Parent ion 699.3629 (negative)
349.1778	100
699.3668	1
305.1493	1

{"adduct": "[2M-H]-", "formula": "C18H26N2O5", "smiles": "CC(NC(=O)c1ccc(C(C)(C)C)cc1)C(=O)NC(C(=O)O)C(C)O", "name": "2-[(2S)-2-[(4-tert-butylphenyl)formamido]propanamido]-3-hydroxybutanoic acid", "instrument": "Bruker timsTOF Pro 2", "collision_energy": "20 eV", "ccs": "258.6"}
